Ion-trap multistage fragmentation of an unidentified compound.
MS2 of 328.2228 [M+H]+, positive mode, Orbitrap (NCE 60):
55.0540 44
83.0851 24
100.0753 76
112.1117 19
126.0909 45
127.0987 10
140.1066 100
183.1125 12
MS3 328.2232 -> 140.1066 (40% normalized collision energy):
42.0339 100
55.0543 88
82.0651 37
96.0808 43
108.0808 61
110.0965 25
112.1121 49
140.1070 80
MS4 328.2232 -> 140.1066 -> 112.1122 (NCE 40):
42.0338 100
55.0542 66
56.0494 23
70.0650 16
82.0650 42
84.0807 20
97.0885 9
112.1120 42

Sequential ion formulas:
C16H30N3O4+ -(C8H16N2O3)-> C8H14NO+ -(CO)-> C7H14N+
formula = C16H29N3O4
smiles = CC1CCN(C(=O)C(=O)NCC(C)(O)CN2CCOCC2)CC1
